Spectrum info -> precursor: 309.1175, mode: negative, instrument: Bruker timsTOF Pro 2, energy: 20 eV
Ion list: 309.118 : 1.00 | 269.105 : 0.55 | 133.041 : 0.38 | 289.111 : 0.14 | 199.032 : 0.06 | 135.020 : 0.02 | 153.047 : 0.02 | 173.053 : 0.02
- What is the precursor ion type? [M-H]-
- Molecular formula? C14H16F2N4O2
- Which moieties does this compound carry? nitrile, urea, pyridine, piperidine
- In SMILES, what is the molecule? N#CC1CCN(C(=O)Nc2cccc(OCC(F)F)n2)CC1
